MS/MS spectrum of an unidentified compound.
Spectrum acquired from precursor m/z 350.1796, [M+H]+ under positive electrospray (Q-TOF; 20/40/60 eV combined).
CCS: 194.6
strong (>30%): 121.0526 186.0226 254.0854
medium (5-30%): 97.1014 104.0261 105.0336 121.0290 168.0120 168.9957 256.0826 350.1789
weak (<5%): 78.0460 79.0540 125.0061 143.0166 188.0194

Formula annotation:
C19H27NO3S
Inferred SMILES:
C1CCC(S(=O)(=O)c2ccc(C(=O)NC3(C)CCCCC3)cc2)C1
Give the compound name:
4-(cyclopentanesulfonyl)-N-(1-methylcyclohexyl)benzamide
